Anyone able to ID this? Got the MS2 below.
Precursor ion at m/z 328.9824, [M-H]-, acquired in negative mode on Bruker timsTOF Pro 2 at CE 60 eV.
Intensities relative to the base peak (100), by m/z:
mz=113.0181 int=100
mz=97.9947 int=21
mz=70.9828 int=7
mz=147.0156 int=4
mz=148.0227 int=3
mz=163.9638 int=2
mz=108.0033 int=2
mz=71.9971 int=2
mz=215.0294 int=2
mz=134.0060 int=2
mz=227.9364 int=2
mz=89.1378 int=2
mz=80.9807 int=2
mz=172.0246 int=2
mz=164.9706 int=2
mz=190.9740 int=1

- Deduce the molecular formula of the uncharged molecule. C12H11ClN2O3S2
- Detected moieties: carboxylic acid, amide, thiophene, thiazole, aryl chloride
- Elucidated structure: CC(C(=O)NCc1nc(C(=O)O)cs1)c1ccc(Cl)s1
